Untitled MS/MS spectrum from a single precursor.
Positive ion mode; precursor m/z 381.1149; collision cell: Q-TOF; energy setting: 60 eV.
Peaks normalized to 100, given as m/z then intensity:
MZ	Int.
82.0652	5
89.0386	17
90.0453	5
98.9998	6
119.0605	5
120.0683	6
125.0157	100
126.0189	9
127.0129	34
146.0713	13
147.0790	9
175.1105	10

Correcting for [M+H]+, the parent compound comes out at 381.1149 - 1.0073 = 380.1076 Da.
157 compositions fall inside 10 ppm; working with C17H21ClN4O2S (+0.7 ppm; RDBE 9).
Breaking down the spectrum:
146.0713 C8H8N3+, loss of C9H14ClNO2S
125.0157 C7H6Cl+, loss of C10H16N4O2S; chlorobenzyl
120.0683 C7H8N2+, loss of C10H14ClN2O2S
119.0605 C7H7N2+, loss of C10H15ClN2O2S
89.0386 C7H5+, loss of C10H17ClN4O2S
82.0652 C5H8N+, loss of C12H14ClN3O2S
Structure: Cc1cccc(Cl)c1S(=O)(=O)N1CCC(n2ncc3c2CNC3)CC1 (C17H21ClN4O2S).
